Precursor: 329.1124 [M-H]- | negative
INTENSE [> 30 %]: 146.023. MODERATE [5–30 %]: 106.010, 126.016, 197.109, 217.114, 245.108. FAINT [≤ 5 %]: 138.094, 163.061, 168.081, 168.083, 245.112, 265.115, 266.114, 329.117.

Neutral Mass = 330.1191
Formula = C15H17F3N2O3
Fragments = 245.108 C14H14FN2O-, 197.109 C13H13N2-, 146.023 C6H3F3N-, 126.016 C6H2F2N-, 106.010 C6HFN-
Rdbe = 7
Smiles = C(CC(=O)O)C1CCCN(C(=O)c2ncccc2C(F)(F)F)C1
Name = 3-{1-[3-(trifluoromethyl)pyridine-2-carbonyl]piperidin-3-yl}propanoic acid
Instrument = Bruker timsTOF Pro 2
Collision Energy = 40 eV
Ccs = 167.8
